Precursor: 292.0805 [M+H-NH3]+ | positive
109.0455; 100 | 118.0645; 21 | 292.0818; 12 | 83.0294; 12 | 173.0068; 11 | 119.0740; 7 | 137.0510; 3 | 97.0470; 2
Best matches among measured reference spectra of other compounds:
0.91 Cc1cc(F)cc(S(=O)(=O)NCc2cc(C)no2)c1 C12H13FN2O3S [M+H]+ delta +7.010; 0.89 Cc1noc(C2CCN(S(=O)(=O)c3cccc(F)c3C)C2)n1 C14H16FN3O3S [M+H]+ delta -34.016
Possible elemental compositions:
C15H17FN2O2S (+1.0 ppm), C15H12N6O2 (-7.8 ppm), C17H15F3O2 (-8.6 ppm); 53 CHNOPSFCl formulas within 10 ppm
State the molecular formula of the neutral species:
C15H17FN2O2S
Parent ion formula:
C15H15FNO2S+
Peak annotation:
173.0068 C7H6FO2S+, 118.0645 C8H8N+, 109.0455 C7H6F+
Key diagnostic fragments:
109.0455 = fluorobenzyl
Q: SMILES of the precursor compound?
c1ccccc1C(N)CNS(=O)(=O)c1cccc(F)c1C
Instrument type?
Bruker timsTOF Pro 2
Which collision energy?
stepped 20/40/60 eV
CCS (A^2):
160.7
